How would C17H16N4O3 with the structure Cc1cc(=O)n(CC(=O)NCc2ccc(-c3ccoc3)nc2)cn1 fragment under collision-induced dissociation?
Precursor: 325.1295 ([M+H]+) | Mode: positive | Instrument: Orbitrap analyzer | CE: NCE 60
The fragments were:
175.086 5 C10H11N2O+
159.067 2
158.060 100 C10H8NO+
151.050 9 C7H7N2O2+
141.066 13
131.049 17
130.065 19 C9H8N+
123.055 15 C6H7N2O+
111.055 5 C5H7N2O+
103.054 9
95.060 2 C5H7N2+
55.018 35 C3H3O+
